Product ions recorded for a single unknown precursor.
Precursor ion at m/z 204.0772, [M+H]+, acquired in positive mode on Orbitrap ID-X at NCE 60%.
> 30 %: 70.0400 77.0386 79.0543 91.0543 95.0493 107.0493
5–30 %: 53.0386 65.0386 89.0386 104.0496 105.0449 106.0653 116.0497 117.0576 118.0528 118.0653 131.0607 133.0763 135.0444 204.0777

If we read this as [M+H]+, the neutral should be 204.0772 - 1.0073 = 203.0699 Da.
Got 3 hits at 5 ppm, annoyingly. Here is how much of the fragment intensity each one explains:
C10H9N3O2 +2.2 ppm, 100%
C5H12F3N3S -2.4 ppm, 32%
C7H10FN3O3 -3.4 ppm, 78%
Fragment-based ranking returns C10H9N3O2; error = +2.2 ppm, RDBE = 8.
What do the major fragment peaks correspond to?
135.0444 C8H7O2+, loss of C2H3N3
107.0493 C7H7O+, loss of C3H3N3O
95.0493 C6H7O+, loss of C4H3N3O
91.0543 C7H7+, loss of C3H3N3O2
89.0386 C7H5+, loss of C3H5N3O2
79.0543 C6H7+, loss of C4H3N3O2
77.0386 C6H5+, loss of C4H5N3O2; phenyl
70.0400 C2H4N3+, loss of C8H6O2
Best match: Cc1cc(C(=O)O)ccc1-n1cncn1 [C10H9N3O2]
